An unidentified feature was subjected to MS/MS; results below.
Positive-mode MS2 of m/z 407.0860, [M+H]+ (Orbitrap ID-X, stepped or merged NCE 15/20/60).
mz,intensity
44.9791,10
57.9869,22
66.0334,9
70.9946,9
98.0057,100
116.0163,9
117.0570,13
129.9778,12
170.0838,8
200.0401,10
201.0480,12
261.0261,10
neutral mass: 406.0783
precursor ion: C18H15N8S2+
fragments: 261.0261 C11H9N4S2+, 70.9946 C3H3S+, 44.9791 CHS+
formula: C18H14N8S2
rdbe: 16
groups: thioether; benzene ring; alkyne
smiles: C(#CCSc1nnn(-c2ccccc2)n1)CSc1nnn(-c2ccccc2)n1
